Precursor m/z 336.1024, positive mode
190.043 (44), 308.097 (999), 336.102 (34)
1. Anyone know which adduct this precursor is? [M+H]+
2. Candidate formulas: C16H13N7S (-0.6 ppm), C13H11F2N7O2 (+2.7 ppm), C10H23FNO6PS (-4.9 ppm); 39 CHNOPSFCl formulas within 5 ppm
3. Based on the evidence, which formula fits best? C16H13N7S
4. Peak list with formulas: 190.043 C9H8N3S+
5. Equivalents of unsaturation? 14
6. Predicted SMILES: Cc1cccnc1Nc1nc(-c2cccc(-n3cnnn3)c2)cs1
7. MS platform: Orbitrap ID-X
8. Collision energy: NCE 15
